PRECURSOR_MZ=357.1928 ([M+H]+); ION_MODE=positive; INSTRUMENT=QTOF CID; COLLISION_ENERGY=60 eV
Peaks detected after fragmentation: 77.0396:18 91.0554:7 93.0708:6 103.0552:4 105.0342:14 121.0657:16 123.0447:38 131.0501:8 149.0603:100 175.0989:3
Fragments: 149.0603 C9H9O2+; 123.0447 C7H7O2+; 77.0396 C6H5+
Formula: C19H24N4O3
Smiles: c1(C2CC(OC)CN2Cc2ccc3c(c2)OCCO3)nc(C2CC2)n[nH]1
